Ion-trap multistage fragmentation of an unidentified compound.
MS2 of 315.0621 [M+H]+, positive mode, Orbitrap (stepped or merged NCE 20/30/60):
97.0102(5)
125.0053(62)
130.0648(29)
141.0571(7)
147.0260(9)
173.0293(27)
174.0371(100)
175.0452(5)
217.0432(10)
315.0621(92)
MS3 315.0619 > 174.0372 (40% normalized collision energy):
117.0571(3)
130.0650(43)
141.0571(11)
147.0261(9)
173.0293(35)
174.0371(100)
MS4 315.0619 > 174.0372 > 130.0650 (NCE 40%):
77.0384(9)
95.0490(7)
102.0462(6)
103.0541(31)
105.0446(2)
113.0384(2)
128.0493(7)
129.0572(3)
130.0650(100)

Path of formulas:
C16H15N2OS2+ -(C6H7NOS)-> C10H8NS+ -(CS)-> C9H8N+
{"formula": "C16H14N2OS2", "smiles": "Cc1ccc(C(=O)NCc2cccnc2-c2ccsc2)s1"}
